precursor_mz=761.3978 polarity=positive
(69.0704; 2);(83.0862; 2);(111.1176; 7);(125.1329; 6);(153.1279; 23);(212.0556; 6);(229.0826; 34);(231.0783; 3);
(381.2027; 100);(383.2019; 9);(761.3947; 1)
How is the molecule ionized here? [2M+H]+. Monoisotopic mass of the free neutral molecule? 380.1945. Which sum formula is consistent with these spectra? C17H30F2N2O3S. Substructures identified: amide, sulfonamide, piperidine. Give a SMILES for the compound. CC1(C)CCCCC1CC(=O)NCC1CCN(S(=O)(=O)C(F)F)CC1. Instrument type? Bruker timsTOF Pro 2. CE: 20/40/60 eV combined. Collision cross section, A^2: 272.2.
